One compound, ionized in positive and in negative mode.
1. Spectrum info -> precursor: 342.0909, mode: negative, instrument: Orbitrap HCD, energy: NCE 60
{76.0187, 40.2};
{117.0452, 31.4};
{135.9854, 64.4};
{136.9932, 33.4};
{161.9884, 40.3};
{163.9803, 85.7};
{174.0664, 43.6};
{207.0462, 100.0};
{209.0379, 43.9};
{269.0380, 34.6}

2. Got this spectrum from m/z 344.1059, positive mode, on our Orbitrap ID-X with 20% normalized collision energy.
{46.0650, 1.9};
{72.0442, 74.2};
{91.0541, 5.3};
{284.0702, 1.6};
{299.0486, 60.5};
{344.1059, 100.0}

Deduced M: 343.0982 from 342.0909 as [M-H]-, 343.0986 from 344.1059 as [M+H]+.
FORMULA: C17H17N3O3S
FRAGMENTS: from the [M+H]+ precursor, 299.0486 C15H11N2O3S+; 91.0541 C7H7+; 72.0442 C3H6NO+
SMILES: Cc1c(C(=O)N(C)C)sc2[nH]c(=O)n(Cc3ccccc3)c(=O)c12
